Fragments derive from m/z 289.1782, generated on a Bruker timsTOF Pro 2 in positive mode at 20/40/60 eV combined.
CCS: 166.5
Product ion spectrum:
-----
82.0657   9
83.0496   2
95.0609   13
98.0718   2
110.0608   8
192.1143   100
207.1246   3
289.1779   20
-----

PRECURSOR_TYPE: [M+H]+
Which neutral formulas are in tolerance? C11H21FN6O2 (-0.3 ppm), C14H20N6O (+3.7 ppm), C18H24O3 (-5.6 ppm), C19H22F2 (+6.8 ppm), C15H25FO4 (-9.6 ppm); 15 CHNOPSFCl formulas within 10 ppm
So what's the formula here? C14H20N6O
Product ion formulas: 192.1143 C10H14N3O+, 95.0609 C5H7N2+, 82.0657 C5H8N+
What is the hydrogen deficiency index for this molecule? 8
Give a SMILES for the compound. N1(Cc2ncnn2CC)CCC(c2nc(C3CC3)no2)C1
